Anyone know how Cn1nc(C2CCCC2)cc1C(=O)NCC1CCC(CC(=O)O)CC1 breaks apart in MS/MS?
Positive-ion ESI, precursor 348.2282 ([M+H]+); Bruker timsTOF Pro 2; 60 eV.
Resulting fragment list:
{"peaks": {"67.054": 14,"69.070": 6,"77.039": 4,"79.055": 3,"81.044": 3,"81.070": 4,"83.060": 100,"91.054": 7,"93.070": 10,"95.086": 41,"109.040": 41,"109.076": 3,"109.101": 3,"126.067": 9,"149.108": 2,"151.124": 12,"162.103": 4,"177.103": 47,"194.129": 2}}
CCS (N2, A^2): 190.0
